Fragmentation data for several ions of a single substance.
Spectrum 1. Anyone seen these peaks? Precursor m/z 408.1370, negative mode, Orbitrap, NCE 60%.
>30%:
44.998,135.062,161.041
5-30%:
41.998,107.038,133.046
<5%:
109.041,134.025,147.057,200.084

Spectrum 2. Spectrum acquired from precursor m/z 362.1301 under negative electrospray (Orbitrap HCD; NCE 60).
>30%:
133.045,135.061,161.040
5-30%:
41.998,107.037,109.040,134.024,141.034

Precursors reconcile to 363.1388 from 408.1370 as [M+HCOO]-, 363.1374 from 362.1301 as [M-H]-.
What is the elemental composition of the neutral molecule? C21H18FN3O2. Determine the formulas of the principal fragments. from the [M+HCOO]- precursor, 161.041 C10H6FO-, 135.062 C9H8F-, 133.046 C9H6F-, 107.038 C6H5NO-, 41.998 CNO-. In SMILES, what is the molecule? C1C(C(=O)Nc2ccc(Oc3nccc(C)n3)cc2)C1c1ccc(F)cc1. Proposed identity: 2-(4-fluorophenyl)-N-{4-[(4-methylpyrimidin-2-yl)oxy]phenyl}cyclopropane-1-carboxamide.
